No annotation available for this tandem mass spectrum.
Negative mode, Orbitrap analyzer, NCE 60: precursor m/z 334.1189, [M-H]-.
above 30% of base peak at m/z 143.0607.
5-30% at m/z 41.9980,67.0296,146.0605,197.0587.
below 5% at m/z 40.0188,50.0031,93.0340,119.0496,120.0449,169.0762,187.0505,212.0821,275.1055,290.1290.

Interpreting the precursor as [M-H]- gives M = 334.1189 + 1.0073, i.e. 335.1262 Da.
Candidate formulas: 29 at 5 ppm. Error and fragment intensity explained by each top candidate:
C14H18ClN7O +0.1 ppm, 99%
C13H18N7O2P +0.6 ppm, 99%
C9H15F2N9O3 -1.2 ppm, 99%
C12H14FN9O2 +2.2 ppm, 99%
C19H17N3O3 -2.4 ppm, 100%
Checked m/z 290.1290 again - fits C18H16N3O- under C19H17N3O3, nothing fits under C14H18ClN7O.
Fragment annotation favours C19H17N3O3, with a -2.4 ppm error and RDBE of 13.
Main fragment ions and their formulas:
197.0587 C11H7N3O-, loss of C8H9O2
146.0605 C9H8NO-, loss of C10H8N2O2
143.0607 C9H7N2-, loss of C10H9NO3
67.0296 C3H3N2-, loss of C16H13NO3
41.9980 CNO-, loss of C18H16N2O2; cyanate
Interpreted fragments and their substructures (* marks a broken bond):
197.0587 *C(=O)NC(*)c1ccc(-n2ccnc2)cc1
143.0607 *c1ccc(-n2ccnc2)cc1
67.0296 *n1ccnc1
The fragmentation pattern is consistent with CC(NC(=O)c1ccccc1C(=O)O)c1ccc(-n2ccnc2)cc1, formula C19H17N3O3.
